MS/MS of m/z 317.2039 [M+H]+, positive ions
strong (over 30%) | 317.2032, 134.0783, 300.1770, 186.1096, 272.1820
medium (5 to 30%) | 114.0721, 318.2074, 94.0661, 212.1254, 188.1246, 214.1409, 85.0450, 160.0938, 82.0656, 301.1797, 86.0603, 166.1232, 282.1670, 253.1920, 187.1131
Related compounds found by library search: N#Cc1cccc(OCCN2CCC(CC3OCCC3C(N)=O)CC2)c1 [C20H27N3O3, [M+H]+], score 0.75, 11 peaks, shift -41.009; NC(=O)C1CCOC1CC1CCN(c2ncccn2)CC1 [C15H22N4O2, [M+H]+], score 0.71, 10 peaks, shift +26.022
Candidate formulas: C16H26F2N2O2 (+1.2 ppm), C13H27F3N2O3 (-2.4 ppm), C21H29Cl (+2.7 ppm), C16H29FN2OS (-5.8 ppm), C22H24N2 (+8.5 ppm); 16 CHNOPSFCl formulas within 10 ppm
Identify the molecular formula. C16H26F2N2O2
Tentative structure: NC(=O)C1CCOC1CC1CCN(CC2CC(F)(F)C2)CC1
What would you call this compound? (2R,3R)-2-({1-[(3,3-difluorocyclobutyl)methyl]piperidin-4-yl}methyl)oxolane-3-carboxamide
Which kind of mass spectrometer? Bruker timsTOF Pro 2
Which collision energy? 40 eV
Collision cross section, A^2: 170.5
